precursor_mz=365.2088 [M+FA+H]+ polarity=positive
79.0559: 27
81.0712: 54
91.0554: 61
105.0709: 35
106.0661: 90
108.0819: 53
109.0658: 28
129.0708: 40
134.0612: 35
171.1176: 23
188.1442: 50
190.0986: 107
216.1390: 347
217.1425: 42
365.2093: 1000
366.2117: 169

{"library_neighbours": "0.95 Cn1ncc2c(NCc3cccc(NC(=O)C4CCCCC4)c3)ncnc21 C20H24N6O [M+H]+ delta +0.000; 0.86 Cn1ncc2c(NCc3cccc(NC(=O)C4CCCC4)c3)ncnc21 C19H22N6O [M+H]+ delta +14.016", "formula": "C18H26N2O3", "fragments": "216.1390 C14H18NO+, 188.1442 C13H18N+, 129.0708 C10H9+, 108.0819 C7H10N+, 106.0661 C7H8N+, 105.0709 C8H9+, 91.0554 C7H7+, 81.0712 C6H9+", "diagnostic_ions": "91.0554 = benzyl/tropylium", "smiles": "c1ccccc1C(C(N)=O)N1CCCC(C(C)(C)C(=O)OC)C1", "instrument": "Bruker timsTOF Pro 2", "collision_energy": "stepped 20/40/60 eV", "ccs": "193.7"}
